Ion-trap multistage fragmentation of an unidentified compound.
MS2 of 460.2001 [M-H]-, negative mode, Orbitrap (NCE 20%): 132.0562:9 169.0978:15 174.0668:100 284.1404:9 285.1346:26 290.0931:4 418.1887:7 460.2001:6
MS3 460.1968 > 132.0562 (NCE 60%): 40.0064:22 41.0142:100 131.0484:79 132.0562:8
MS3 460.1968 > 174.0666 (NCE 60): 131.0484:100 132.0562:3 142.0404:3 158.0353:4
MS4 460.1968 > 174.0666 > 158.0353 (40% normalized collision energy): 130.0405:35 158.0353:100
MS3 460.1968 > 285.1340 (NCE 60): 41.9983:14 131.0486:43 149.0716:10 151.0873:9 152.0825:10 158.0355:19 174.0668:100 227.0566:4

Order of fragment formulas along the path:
C25H26N5O4- -(C18H20N2O4)-> C7H6N3-
C25H26N5O4- -(C16H18N2O3)-> C9H8N3O- -(CH4)-> C8H4N3O-
C25H26N5O4- -(C10H9NO2)-> C15H17N4O2-
Q: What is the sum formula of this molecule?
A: C25H27N5O4
Q: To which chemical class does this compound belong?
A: Organoheterocyclic compounds > Azoles > Oxadiazoles
Q: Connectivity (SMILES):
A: CC(=O)Nc1ccc(CC(=O)N2CCCC(c3nc(-c4ccc(NC(C)=O)cc4)no3)C2)cc1
Q: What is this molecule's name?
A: N-[4-(5-{1-[2-(4-ACETAMIDOPHENYL)ACETYL]PIPERIDIN-3-YL}-1,2,4-OXADIAZOL-3-YL)PHENYL]ACETAMIDE
